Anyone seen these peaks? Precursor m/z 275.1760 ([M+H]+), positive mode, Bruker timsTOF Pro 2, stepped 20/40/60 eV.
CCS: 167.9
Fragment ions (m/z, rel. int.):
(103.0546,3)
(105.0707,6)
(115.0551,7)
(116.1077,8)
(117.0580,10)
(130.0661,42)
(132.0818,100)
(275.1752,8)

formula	C16H22N2O2
smiles	c12ccccc1CNC(C(=O)N(C)C1CCOCC1)C2
